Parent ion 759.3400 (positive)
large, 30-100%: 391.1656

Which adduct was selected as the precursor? [2M+Na]+
Neutral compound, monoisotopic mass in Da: 368.1761
Candidate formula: C19H21FN6O
Annotated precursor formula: C38H42F2N12NaO2+
What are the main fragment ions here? 391.1656 C19H21FN6NaO+
Instrument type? Bruker timsTOF Pro 2
Collision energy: 40 eV
Collision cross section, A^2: 278.9
